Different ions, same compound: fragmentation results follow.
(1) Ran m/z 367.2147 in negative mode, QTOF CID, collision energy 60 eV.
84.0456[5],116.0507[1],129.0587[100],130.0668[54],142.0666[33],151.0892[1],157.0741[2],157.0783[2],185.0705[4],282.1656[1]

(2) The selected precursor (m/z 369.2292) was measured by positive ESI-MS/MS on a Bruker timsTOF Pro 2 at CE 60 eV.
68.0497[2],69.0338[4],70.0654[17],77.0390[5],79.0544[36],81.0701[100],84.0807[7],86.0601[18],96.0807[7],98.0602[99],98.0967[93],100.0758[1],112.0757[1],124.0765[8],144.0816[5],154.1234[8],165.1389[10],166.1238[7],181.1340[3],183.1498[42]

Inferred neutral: 368.2220 from 367.2147 as [M-H]-; 368.2219 from 369.2292 as [M+H]+
Q: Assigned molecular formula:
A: C21H28N4O2
Q: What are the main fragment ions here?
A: from the [M+H]+ precursor, 183.1498 C10H19N2O+; 98.0967 C6H12N+; 98.0602 C5H8NO+; 81.0701 C6H9+; 79.0544 C6H7+
Q: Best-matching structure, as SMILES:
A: O=C1CCCN1CC1CCCCN1C(=O)NCCc1ccc2[nH]ccc2c1
